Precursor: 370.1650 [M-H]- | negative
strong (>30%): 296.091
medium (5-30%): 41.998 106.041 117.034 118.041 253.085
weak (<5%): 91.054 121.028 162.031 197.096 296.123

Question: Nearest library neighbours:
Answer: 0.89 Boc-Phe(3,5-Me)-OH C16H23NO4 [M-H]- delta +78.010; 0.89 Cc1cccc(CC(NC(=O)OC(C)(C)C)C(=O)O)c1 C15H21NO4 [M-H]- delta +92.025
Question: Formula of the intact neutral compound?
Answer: C21H25NO5
Question: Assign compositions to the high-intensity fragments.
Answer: 296.091 C17H14NO4-; 253.085 C16H13O3-; 41.998 CNO-
Question: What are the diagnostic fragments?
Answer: 41.998 = cyanate
Question: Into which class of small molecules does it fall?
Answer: Carboxylic acids and derivatives / Amino acids, peptides, and analogues
Question: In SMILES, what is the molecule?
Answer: CC(C)(C)OC(=O)NC(Cc1ccc(OCc2ccccc2)cc1)C(=O)O
Question: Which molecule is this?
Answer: Boc-Tyr(Bzl)-OH
Question: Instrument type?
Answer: Orbitrap ID-X
Question: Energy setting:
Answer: merged NCE 15/20/60
